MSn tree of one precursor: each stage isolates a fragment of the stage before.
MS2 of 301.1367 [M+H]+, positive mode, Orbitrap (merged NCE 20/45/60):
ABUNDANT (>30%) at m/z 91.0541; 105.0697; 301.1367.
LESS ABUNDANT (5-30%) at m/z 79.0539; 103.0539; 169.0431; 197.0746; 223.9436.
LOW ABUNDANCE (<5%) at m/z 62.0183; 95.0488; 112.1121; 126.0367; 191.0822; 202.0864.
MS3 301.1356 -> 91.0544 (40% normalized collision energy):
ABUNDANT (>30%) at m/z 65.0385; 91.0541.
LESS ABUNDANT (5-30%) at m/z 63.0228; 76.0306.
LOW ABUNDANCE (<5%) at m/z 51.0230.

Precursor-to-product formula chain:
C17H21N2OS+ -(C10H14N2OS)-> C7H7+
{"formula": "C17H20N2OS", "smiles": "CCSc1nc(=O)n(CCc2ccccc2)c2c1CCC2", "name": "4-(ethylsulfanyl)-1-(2-phenylethyl)-1,5,6,7-tetrahydro-2H-cyclopenta[d]pyrimidin-2-one"}
